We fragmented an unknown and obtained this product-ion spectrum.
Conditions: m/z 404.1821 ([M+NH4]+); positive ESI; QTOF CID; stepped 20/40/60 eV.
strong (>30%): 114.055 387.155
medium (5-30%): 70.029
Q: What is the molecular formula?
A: C20H22N2O6
Q: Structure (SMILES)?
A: O=C(Oc1cccc2c(OC(=O)N3CCOCC3)cccc12)N1CCOCC1
